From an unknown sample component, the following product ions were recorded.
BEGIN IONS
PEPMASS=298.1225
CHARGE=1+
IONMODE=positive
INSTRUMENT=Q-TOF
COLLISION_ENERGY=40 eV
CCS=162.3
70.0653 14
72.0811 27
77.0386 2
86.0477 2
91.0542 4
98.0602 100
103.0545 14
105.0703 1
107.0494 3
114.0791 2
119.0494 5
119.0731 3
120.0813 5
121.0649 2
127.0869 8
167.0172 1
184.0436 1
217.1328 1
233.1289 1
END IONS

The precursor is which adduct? [M+H]+. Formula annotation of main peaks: 127.0869 C6H11N2O+; 103.0545 C8H7+; 98.0602 C5H8NO+; 72.0811 C4H10N+; 70.0653 C4H8N+. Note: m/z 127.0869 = C6H11N2O+. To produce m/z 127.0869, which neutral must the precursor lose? C7H9NO2S. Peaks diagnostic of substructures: 91.0542 = benzyl/tropylium, 77.0386 = phenyl, 70.0653 = pyrrolinium (proline/pyrrolidine immonium). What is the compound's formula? C13H19N3O3S. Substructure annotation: sulfonamide; urea; benzene ring; pyrrolidine. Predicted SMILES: NS(=O)(=O)c1ccc(CCNC(=O)N2CCCC2)cc1.
